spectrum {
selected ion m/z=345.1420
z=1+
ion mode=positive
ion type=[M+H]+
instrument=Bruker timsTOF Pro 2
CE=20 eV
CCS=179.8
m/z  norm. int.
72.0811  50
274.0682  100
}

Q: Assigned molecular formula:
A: C19H18F2N2O2
Q: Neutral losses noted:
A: C4H9N (pyrrolidine) to 274.0682
Q: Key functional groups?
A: amide, benzene ring, pyrrolidine, aryl fluoride
Q: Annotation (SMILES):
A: Cc1cccc(NC(=O)c2cc(F)cc(F)c2)c1C(=O)N1CCCC1
